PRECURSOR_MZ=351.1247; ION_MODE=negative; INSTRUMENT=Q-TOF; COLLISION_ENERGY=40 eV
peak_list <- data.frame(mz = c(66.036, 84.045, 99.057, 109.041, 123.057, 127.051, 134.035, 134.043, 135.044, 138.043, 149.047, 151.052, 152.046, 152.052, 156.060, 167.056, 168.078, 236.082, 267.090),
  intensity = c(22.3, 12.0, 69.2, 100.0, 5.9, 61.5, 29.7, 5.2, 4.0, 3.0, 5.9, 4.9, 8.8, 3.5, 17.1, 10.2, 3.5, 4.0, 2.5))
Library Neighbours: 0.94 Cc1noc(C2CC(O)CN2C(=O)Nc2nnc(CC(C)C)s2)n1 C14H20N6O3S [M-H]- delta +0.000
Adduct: [M-H]-
Neutral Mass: 352.1318
Candidate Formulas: C14H20N6O3S (+0.6 ppm), C12H22F2N6S2 (+1.2 ppm), C11H24ClF3N4OS (+2.4 ppm), C16H21ClF4N2 (-2.7 ppm); 84 CHNOPSFCl formulas within 10 ppm
Formula: C14H20N6O3S
Smiles: CCCCc1nnc(NC(=O)N2CC(O)CC2c2nc(C)no2)s1
